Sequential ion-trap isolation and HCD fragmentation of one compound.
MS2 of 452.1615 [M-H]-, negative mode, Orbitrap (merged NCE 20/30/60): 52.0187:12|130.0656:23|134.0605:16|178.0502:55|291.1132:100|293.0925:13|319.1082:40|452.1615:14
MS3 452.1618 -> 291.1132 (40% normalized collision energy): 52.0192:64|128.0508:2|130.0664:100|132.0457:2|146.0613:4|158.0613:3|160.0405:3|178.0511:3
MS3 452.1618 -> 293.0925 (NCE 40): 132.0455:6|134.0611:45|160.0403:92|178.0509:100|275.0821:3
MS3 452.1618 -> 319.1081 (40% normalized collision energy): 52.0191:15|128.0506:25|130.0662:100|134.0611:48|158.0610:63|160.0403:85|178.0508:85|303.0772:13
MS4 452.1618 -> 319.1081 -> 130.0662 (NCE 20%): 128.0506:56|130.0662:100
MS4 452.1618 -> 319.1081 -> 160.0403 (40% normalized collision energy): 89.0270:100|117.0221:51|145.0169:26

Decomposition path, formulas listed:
C27H22N3O4- -(C9H7NO2)-> C18H15N2O2-
C27H22N3O4- -(C10H9NO)-> C17H13N2O3-
C27H22N3O4- -(C8H7NO)-> C19H15N2O3- -(C10H7NO3)-> C9H8N-
C27H22N3O4- -(C8H7NO)-> C19H15N2O3- -(C10H9NO)-> C9H6NO2-
Give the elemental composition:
C27H23N3O4
Inferred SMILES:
Cc1ccccc1NC(=O)C1CCc2ccccc2N1C(=O)c1ccc2c(c1)C(=O)N(C)C2=O
